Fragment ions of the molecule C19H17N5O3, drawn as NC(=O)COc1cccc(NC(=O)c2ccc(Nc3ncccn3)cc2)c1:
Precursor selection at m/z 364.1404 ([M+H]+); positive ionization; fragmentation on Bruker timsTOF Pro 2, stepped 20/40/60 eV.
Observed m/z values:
198.066 999
364.141 475
170.072 424
307.119 70
172.088 56
143.062 31
346.130 23
116.050 22
199.063 21
